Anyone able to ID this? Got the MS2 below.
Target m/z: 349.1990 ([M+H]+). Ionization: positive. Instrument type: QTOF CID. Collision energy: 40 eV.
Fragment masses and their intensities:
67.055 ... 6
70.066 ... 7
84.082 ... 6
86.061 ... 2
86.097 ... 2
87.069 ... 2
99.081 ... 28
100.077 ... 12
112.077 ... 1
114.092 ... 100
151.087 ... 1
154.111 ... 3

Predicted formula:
C16H24N6O3
Q: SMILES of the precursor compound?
COC1(c2noc(-c3cn(CCN4CCOCC4)nn3)n2)CCCC1
